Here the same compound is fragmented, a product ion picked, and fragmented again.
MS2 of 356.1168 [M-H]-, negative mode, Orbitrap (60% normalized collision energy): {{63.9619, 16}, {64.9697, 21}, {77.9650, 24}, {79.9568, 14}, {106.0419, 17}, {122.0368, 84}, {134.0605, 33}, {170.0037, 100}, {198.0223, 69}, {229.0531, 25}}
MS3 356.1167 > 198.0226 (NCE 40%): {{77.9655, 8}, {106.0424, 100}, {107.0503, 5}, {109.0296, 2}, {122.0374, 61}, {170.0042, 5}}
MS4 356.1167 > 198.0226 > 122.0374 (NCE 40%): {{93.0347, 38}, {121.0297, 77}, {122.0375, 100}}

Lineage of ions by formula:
C16H22NO6S- -(C8H14O3)-> C8H8NO3S-
Which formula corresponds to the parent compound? C16H23NO6S. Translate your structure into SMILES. COCCOc1ccc(S(=O)(=O)N2CCCC(C(=O)O)C2)cc1C.
